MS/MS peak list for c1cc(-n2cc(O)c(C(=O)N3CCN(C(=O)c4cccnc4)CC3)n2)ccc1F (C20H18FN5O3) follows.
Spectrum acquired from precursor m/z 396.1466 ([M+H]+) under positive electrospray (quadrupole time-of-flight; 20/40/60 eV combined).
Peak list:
+++, above 30% of base peak: [205.042 [C10H6FN2O2+],396.148 [C20H19FN5O3+]]
++, 5-30%: [78.034 [C5H4N+],95.029 [C6H4F+],106.029,122.041,192.114]
+, below 5%: [108.045 [C6H6NO+]]
Collision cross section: 193.3
